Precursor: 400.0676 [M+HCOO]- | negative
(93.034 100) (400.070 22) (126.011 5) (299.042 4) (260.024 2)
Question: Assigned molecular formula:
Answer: C16H15F2NO4S
Question: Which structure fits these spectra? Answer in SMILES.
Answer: O=S(=O)(c1ccc(F)c(F)c1)N1CC(O)C(Oc2ccccc2)C1
Question: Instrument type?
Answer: Bruker timsTOF Pro 2
Question: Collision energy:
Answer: 20/40/60 eV combined
Question: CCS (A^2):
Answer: 184.3
